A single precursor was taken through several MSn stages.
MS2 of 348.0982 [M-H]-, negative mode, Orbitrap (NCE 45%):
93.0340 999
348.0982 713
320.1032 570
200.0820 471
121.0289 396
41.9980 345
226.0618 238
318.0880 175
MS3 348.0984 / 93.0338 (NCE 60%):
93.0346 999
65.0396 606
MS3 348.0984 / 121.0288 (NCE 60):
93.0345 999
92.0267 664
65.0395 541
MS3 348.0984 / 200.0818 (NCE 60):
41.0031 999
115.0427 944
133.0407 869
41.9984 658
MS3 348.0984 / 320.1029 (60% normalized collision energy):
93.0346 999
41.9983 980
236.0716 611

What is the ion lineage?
C19H14N3O4-, minus C13H9N3O3 gives C6H5O-
C19H14N3O4-, minus C12H9N3O2 gives C7H5O2-
C19H14N3O4-, minus C8H4O3 gives C11H10N3O-
C19H14N3O4-, minus CO gives C18H14N3O3-
formula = C19H15N3O4
smiles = Cn1nc(-c2ccc(NC(=O)c3ccc4c(c3)OCO4)cc2)ccc1=O
